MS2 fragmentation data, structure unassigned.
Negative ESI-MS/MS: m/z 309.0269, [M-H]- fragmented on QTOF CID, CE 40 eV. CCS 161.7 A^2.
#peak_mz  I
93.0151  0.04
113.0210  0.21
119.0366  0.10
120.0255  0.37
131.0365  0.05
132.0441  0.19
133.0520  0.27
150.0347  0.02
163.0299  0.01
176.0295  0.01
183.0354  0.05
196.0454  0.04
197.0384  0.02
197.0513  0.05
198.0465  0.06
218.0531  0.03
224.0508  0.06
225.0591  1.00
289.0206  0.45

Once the [M-H]- adduct is accounted for, M = 309.0269 + 1.0073 = 310.0342 Da.
My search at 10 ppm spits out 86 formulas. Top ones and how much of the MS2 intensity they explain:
C13H12FN2O2PS +0.2 ppm, 100%
C9H9F3N4O3S -1.8 ppm, 100%
C12H8F2N4O2S +1.8 ppm, 100%
C10H13F2N2O3PS -3.5 ppm, 100%
C7H9ClF2N8S +4.6 ppm, 99%
Coverage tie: C12H8F2N4O2S and C9H9F3N4O3S. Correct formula C12H8F2N4O2S, mass error +1.8 ppm, RDBE 10.
Key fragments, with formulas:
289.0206 C12H6FN4O2S-, loss of hydrogen fluoride (FH)
133.0520 C6H5N4-, loss of C6H2F2O2S
131.0365 C6H3N4-, loss of C6H4F2O2S
113.0210 C6H3F2-, loss of C6H4N4O2S
93.0151 C6H2F-, loss of C6H5FN4O2S
Putative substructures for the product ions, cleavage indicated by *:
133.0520 *Nc1ccc2nncn2c1
131.0365 *Nc1ccc2nncn2c1
113.0210 *c1ccc(F)cc1F
Assigned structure O=S(=O)(Nc1ccc2nncn2c1)c1ccc(F)cc1F; molecular formula C12H8F2N4O2S.
